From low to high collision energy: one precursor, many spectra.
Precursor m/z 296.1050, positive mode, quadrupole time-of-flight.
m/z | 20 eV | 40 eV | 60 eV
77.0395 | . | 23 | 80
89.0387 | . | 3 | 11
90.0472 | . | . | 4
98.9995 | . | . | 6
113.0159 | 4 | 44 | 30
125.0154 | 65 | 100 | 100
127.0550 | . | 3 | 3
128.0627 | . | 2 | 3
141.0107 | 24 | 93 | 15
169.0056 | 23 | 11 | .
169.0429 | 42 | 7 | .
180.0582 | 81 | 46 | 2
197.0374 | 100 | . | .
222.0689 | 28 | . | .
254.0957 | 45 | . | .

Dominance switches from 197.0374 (C10H10ClO2+) to 125.0154 (C7H6Cl+) across the collision energy range.
Q: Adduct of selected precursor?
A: [M+H]+
Q: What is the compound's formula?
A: C15H18ClNO3
Q: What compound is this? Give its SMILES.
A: CCOC(=O)C(c1ccc(Cl)cc1)N(C(C)=O)C1CC1
